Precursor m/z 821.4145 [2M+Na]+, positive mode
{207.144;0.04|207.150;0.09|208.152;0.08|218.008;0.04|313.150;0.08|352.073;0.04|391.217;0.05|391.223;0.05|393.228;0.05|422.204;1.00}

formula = C20H28F3N3O2
precursor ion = C40H56F6N6NaO4+
fragments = 207.150 C12H19N2O+
smiles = CC(NC(=O)N1CCC(C)(N2CCOCC2)CC1)c1ccccc1C(F)(F)F
instrument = Bruker timsTOF Pro 2
collision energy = 60 eV
ccs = 277.3
